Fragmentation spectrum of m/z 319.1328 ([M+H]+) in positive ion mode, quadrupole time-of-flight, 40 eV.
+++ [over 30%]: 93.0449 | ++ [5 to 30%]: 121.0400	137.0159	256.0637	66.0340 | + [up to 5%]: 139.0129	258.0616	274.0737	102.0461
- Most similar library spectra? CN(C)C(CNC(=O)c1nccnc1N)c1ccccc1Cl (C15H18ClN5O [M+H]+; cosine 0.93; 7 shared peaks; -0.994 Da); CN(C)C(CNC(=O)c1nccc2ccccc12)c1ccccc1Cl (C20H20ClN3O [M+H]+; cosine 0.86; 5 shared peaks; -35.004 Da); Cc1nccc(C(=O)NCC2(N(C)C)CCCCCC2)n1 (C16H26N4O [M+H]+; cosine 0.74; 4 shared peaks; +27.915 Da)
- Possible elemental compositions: C9H18F4N6S (+1.7 ppm), C16H19ClN4O (+2.5 ppm), C19H17F3O (+7.5 ppm), C11H21F3N2O3S (+9.5 ppm); 55 CHNOPSFCl formulas within 10 ppm
- Top-ranked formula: C16H19ClN4O
- What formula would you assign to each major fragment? 256.0637 C14H11ClN3+; 137.0159 C8H6Cl+; 121.0400 C6H5N2O+; 93.0449 C5H5N2+; 66.0340 C4H4N+
- Structure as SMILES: Cc1cnc(C(=O)NCC(c2ccccc2Cl)N(C)C)cn1
